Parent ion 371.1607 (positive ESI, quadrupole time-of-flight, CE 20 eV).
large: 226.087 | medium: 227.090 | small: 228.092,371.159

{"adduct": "[M+H]+", "formula": "C20H22N2O5", "precursor_ion": "C20H23N2O5+", "fragments": "226.087 C14H12NO2+", "smiles": "COc1ccc(Nc2ccccc2C(=O)N2CCOC(CC(=O)O)C2)cc1"}
